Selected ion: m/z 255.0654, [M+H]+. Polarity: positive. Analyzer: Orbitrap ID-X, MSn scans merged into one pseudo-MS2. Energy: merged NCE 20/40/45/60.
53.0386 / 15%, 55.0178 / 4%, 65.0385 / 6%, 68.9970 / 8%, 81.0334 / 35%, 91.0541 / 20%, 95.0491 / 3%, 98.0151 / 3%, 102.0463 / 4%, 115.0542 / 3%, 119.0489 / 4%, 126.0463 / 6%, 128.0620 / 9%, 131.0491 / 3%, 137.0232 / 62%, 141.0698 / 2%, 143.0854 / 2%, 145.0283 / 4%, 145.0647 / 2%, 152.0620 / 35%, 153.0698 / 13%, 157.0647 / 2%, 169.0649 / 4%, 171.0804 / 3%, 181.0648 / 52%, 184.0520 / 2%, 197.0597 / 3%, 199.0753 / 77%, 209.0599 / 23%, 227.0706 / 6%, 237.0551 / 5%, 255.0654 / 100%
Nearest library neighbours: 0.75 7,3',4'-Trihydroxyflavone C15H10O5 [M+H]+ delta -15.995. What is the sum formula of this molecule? C15H10O4. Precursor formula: C15H11O4+. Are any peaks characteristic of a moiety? 91.0541 = benzyl/tropylium. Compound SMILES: O=C1C(=Cc2ccc(O)cc2)Oc2cc(O)ccc21. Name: Hispidol.
